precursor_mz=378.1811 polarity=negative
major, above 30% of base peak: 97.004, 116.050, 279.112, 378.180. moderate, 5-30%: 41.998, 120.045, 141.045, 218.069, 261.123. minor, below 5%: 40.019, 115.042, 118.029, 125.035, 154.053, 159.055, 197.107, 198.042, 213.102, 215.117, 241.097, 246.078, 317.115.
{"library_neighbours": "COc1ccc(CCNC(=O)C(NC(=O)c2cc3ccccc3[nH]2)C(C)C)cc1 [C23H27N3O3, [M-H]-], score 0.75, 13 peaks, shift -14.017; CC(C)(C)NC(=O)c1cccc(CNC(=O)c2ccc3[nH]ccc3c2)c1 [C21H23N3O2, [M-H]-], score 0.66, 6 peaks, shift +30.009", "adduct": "[M-H]-", "candidate_formulas": "C18H29F3NO2P (-1.1 ppm), C19H29ClF3NO (-1.6 ppm), C22H25N3O3 (-3.2 ppm), C14H26FN5O6 (+4.4 ppm); 29 CHNOPSFCl formulas within 5 ppm", "formula": "C22H25N3O3", "fragments": "261.123 C14H17N2O3-, 218.069 C11H10N2O3-, 120.045 C7H6NO-, 116.050 C8H6N-, 41.998 CNO-", "name": "EiM08-08769", "smiles": "c1(CNC(=O)C(NC(=O)c2cc3ccccc3[nH]2)C(C)C)ccc(OC)cc1", "instrument": "Orbitrap ID-X, MSn scans merged into one pseudo-MS2", "collision_energy": "merged NCE 20/40/45/60"}
